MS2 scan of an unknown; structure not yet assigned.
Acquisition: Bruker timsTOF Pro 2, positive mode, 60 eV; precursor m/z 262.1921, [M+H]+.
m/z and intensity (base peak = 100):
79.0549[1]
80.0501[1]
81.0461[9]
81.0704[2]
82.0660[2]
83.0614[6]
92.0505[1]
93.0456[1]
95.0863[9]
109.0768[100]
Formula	C15H23N3O
Groups	amide; imidazole
Smiles	CC(NC(=O)CC1CC2CCC1C2)c1nccn1C
Name	2-{bicyclo[2.2.1]heptan-2-yl}-N-[1-(1-methyl-1H-imidazol-2-yl)ethyl]acetamide
